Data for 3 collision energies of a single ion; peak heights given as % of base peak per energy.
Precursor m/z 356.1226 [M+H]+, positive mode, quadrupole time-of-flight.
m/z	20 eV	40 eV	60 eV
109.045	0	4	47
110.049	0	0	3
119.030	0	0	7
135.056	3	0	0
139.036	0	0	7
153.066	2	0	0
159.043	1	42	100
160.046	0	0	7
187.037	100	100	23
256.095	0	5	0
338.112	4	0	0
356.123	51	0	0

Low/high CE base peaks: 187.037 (C9H6F3O+) / 159.043 (C8H6F3+).
{"fragments": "187.037 C9H6F3O+, 159.043 C8H6F3+", "formula": "C16H16F3N3O3", "smiles": "Cc1cc(C(F)(F)F)ccc1C(=O)NC1COCC1Oc1cn[nH]c1"}
